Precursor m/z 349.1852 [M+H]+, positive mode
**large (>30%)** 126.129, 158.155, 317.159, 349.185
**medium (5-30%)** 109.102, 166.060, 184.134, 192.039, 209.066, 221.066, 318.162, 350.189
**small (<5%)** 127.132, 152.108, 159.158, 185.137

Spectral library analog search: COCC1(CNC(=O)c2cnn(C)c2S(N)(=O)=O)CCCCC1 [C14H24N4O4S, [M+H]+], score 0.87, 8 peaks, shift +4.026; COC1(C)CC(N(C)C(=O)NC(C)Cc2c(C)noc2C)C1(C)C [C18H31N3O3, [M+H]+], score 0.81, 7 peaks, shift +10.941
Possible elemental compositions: C15H23F3N4O2 (+1.8 ppm), C10H21F5N8 (-8.6 ppm), C17H26F2O5 (+8.9 ppm); 43 CHNOPSFCl formulas within 10 ppm
Molecular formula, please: C15H23F3N4O2
Major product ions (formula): 317.159 C14H20F3N4O+; 158.155 C9H20NO+; 126.129 C8H16N+
Sum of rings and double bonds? 5
Functional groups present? methoxy, urea, pyrrolidine, pyrazole, trifluoromethyl
Compound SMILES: CCCC1(COC)CCCN1C(=O)Nc1ccn(CC(F)(F)F)n1
MS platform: Bruker timsTOF Pro 2
Collision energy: 20 eV
CCS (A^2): 176.2
